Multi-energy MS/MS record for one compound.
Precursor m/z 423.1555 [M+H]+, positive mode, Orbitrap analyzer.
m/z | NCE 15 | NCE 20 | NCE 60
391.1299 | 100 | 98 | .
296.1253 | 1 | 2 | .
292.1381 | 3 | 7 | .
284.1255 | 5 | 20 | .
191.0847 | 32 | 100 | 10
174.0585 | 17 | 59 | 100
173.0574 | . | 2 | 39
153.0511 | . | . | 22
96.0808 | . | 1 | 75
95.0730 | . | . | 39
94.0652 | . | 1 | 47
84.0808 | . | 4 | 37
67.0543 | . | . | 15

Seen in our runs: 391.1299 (C17H22F3N2O3S+) tops the low-energy scan, 174.0585 (C7H12NO2S+) tops the high-energy scan.
FRAGMENTS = 391.1299 C17H22F3N2O3S+; 284.1255 C15H17F3NO+; 191.0847 C7H15N2O2S+; 174.0585 C7H12NO2S+; 173.0574 C9H8F3+; 153.0511 C9H7F2+; 96.0808 C6H10N+; 95.0730 C6H9N+
FORMULA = C18H25F3N2O4S
SMILES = COC1(CNC(=O)CCc2ccc(C(F)(F)F)cc2)CCN(S(C)(=O)=O)CC1
